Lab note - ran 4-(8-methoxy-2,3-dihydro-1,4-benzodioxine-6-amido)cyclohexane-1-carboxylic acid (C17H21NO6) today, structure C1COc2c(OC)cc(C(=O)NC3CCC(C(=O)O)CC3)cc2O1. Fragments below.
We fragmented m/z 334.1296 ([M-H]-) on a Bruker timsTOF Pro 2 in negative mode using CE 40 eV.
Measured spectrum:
#Product m/z;intensity
165.055;999
334.130;796
137.025;651
150.033;613
247.084;282
306.097;216
290.139;182
232.097;127
208.061;75
274.106;69
262.109;42
121.999;41
246.077;37
124.079;27
123.007;22
